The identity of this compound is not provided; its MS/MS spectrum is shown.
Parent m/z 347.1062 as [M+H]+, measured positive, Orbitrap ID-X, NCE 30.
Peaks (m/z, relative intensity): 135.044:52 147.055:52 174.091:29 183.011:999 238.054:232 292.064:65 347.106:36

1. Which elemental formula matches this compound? C17H18N2O4S
2. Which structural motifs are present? sulfonamide, benzene ring, pyridine
3. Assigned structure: Cc1cc(OC2CN(S(=O)(=O)c3ccc4c(c3)CCO4)C2)ccn1
